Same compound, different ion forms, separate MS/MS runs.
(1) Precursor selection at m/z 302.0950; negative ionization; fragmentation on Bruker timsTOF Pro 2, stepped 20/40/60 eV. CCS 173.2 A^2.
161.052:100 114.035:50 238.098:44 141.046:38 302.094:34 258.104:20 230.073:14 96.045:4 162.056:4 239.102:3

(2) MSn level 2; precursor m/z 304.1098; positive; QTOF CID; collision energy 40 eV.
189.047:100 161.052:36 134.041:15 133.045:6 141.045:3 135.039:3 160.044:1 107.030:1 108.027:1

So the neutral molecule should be 303.1023 from 302.0950 as [M-H]-, 303.1025 from 304.1098 as [M+H]+.
Formula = C15H14FN3O3
Fragments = from the [M-H]- precursor, 258.104 C14H13FN3O-, 238.098 C14H12N3O-, 230.073 C12H9FN3O-, 161.052 C9H6FN2-, 141.046 C9H5N2-
Name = (2R)-1-[3-fluoro-4-(1H-pyrazol-1-yl)benzoyl]pyrrolidine-2-carboxylic acid
Smiles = O=C(O)C1CCCN1C(=O)c1ccc(-n2cccn2)c(F)c1
